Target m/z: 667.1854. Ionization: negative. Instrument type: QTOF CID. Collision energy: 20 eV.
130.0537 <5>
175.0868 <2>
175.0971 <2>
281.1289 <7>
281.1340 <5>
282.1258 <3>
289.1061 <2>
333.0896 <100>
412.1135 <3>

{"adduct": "[2M-H]-", "formula": "C16H15FN2O5", "name": "4-{2-[2-(4-fluorophenyl)-1,3-oxazol-4-yl]acetyl}morpholine-3-carboxylic acid", "smiles": "N1(C(=O)Cc2coc(-c3ccc(F)cc3)n2)CCOCC1C(=O)O"}
